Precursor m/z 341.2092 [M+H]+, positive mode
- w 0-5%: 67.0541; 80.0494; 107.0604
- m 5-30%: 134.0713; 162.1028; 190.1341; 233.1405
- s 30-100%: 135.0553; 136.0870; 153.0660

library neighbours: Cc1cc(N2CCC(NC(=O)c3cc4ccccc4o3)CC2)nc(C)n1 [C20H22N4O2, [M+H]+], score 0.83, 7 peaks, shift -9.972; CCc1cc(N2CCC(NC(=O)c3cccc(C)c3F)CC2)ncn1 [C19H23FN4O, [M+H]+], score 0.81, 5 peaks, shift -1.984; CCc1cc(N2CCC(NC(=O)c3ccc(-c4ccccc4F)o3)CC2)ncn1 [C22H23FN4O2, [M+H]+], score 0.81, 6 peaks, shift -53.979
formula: C18H24N6O
smiles: CCc1cc(N2CCC(NC(=O)c3cc4n(n3)CCC4)CC2)ncn1
instrument: Orbitrap ID-X
collision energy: NCE 60%
